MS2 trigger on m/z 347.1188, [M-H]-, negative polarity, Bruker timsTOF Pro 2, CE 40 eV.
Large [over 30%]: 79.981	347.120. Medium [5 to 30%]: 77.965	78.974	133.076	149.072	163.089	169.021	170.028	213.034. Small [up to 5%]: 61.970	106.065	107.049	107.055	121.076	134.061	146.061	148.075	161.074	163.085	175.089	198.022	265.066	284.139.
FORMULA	C16H20N4O3S
SMILES	Cc1ccc(C(=O)N2CCCC2c2cnn(C)c2)cc1S(N)(=O)=O
